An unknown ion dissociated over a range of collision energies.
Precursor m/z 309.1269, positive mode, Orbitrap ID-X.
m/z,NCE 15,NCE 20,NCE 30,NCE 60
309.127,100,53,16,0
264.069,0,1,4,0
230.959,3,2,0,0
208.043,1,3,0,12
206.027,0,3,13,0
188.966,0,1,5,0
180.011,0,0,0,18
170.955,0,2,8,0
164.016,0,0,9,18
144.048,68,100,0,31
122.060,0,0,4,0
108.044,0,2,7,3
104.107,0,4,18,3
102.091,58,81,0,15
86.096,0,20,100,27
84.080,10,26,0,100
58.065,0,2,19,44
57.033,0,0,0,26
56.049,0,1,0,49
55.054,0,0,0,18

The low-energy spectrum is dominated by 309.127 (C15H21N2O3S+), the high-energy spectrum by 84.080 (C5H10N+).
Which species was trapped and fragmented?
[M+H]+
What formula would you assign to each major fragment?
208.043 C10H10NO2S+, 206.027 C10H8NO2S+, 180.011 C8H6NO2S+, 164.016 C8H6NOS+, 144.048 C6H10NOS+, 102.091 C5H12NO+, 86.096 C5H12N+, 84.080 C5H10N+
Which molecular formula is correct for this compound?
C15H20N2O3S
Write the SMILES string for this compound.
CCOC(=O)c1ccc(NC(=S)N2CCC(O)CC2)cc1
